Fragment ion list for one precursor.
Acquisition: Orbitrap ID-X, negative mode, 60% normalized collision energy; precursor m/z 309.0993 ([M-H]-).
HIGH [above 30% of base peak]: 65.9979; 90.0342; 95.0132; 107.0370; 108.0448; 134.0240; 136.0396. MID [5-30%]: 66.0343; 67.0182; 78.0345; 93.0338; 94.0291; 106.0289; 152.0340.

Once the [M-H]- adduct is accounted for, M = 309.0993 + 1.0073 = 310.1066 Da.
Of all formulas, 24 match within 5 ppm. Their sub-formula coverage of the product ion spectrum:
C16H14N4O3 0.0 ppm, 100%
C11H15ClN8O +2.7 ppm, 100%
C10H15N8O2P +3.3 ppm, 100%
C13H15FN4O4 -3.7 ppm, 100%
Rather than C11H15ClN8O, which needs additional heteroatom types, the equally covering C16H14N4O3 is selected (0.0 ppm, RDBE 12).
Assign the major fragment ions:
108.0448 C6H6NO-, loss of C10H7N3O2
90.0342 C6H4N-, loss of C10H9N3O3
78.0345 C5H4N-, loss of C11H9N3O3
Record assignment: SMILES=O=C(NCc1cnn2ccccc12)Nc1ccc2c(c1)OCO2; formula=C16H14N4O3
